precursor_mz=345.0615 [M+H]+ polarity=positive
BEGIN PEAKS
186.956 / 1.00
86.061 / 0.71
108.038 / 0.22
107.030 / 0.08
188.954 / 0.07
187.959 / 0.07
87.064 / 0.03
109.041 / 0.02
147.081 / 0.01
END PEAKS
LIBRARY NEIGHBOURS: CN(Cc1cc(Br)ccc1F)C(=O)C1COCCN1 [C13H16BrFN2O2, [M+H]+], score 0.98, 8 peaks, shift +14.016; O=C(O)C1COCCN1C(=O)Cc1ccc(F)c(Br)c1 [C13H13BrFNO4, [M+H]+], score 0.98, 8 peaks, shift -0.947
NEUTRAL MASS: 344.0536
FORMULA: C14H18BrFN2O2
FRAGMENTS: 186.956 C7H5BrF+, 108.038 C7H5F+, 107.030 C7H4F+, 86.061 C4H8NO+
GROUPS: amide, secondary amine, benzene ring, morpholine, aryl fluoride, aryl bromide
SMILES: CCN(Cc1cc(Br)ccc1F)C(=O)C1COCCN1
INSTRUMENT: Bruker timsTOF Pro 2
COLLISION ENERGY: 60 eV
CCS: 172.1
